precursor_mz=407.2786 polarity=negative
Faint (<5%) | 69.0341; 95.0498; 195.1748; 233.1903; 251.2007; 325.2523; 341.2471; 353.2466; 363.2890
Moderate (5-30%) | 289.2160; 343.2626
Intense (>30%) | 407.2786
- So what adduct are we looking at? [M-H]-
- Monoisotopic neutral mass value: 408.2876
- Formulas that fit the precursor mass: C18H41N4O4P (-1.6 ppm), C24H40O5 (-4.2 ppm), C14H37N10O2P (+4.9 ppm); 16 CHNOPSFCl formulas within 5 ppm
- Deduce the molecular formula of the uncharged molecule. C24H40O5
- Give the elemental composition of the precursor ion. C24H39O5-
- Identify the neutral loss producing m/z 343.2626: CH4O3
- Origin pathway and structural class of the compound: Terpenoids; Steroids
- Compound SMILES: CC(CCC(=O)O)C1CCC2C3C(O)CC4CC(O)CCC4(C)C3CC(O)C12C
- Has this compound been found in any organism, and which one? Homo sapiens, Caenorhabditis elegans
- Which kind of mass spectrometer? Orbitrap ID-X
- Which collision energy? merged NCE 20/60
